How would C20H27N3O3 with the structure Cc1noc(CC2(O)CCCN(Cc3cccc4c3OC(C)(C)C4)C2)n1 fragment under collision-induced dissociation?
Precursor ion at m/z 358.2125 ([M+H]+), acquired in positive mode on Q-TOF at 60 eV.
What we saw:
65.0384 3 = C5H5+
77.0383 2 = C6H5+
79.0539 2 = C6H7+
91.0544 71 = C7H7+
105.0700 19 = C8H9+
117.0702 2 = C9H9+
119.0494 100 = C8H7O+
121.0619 2
128.0622 5 = C10H8+
131.0857 2 = C10H11+
133.0651 6 = C9H9O+
133.1017 5 = C10H13+
143.0861 3 = C11H11+
146.0731 4 = C8H8N3+
161.0966 37 = C11H13O+
Collision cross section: 183.4
